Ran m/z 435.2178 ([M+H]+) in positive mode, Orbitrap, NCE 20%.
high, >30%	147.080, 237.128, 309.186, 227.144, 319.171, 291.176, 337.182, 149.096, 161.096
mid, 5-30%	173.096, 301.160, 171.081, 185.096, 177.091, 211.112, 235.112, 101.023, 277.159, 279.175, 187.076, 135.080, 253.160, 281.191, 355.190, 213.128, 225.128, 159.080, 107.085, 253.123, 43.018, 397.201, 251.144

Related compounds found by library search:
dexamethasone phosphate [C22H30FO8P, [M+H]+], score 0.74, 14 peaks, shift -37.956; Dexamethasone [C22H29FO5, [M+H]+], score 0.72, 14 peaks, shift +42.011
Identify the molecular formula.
C24H31FO6
Product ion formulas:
309.186 C18H26FO3+, 237.128 C14H18FO2+, 147.080 C10H11O+
Any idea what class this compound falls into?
Pregnane steroids
Detected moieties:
ester, ketone, alcohol, steroid-type tetracycle
Which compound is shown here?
Dexamethasone acetate
Structure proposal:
CC(=O)OCC(=O)C1(O)C(C)CC2C3CCC4=CC(=O)C=CC4(C)C3(F)C(O)CC21C
